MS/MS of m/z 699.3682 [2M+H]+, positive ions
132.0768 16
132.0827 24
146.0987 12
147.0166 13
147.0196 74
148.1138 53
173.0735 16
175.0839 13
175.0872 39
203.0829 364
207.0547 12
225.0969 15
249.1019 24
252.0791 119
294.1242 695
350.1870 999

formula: C21H23N3O2
precursor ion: C42H47N6O4+
fragments: 350.1870 C21H24N3O2+, 294.1242 C17H16N3O2+, 203.0829 C11H11N2O2+
groups: amide; benzene ring; pyridine
smiles: C(=O)(c1cnc2onc(C(C)(C)C)c2c1)N(c1ccccc1)C1CC1C
name: 3-tert-butyl-N-(2-methylcyclopropyl)-N-phenyl-[1,2]oxazolo[5,4-b]pyridine-5-carboxamide
instrument: Bruker timsTOF Pro 2
collision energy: stepped 20/40/60 eV
